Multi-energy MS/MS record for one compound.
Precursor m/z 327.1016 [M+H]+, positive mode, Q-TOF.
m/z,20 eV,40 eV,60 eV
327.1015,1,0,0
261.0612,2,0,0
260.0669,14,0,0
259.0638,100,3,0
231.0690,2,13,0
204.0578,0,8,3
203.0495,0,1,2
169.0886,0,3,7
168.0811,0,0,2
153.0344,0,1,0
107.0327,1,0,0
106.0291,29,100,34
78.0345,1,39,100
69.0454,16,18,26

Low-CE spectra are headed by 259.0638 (C14H12ClN2O+); high-CE spectra are headed by 78.0345 (C5H4N+).
Question: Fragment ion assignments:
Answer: 259.0638 C14H12ClN2O+, 231.0690 C13H12ClN2+, 106.0291 C6H4NO+, 78.0345 C5H4N+, 69.0454 C3H5N2+
Question: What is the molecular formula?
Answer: C17H15ClN4O
Question: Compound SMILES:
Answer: C(CNC(=O)c1ccncc1)(c1ccc(Cl)cc1)n1ccnc1
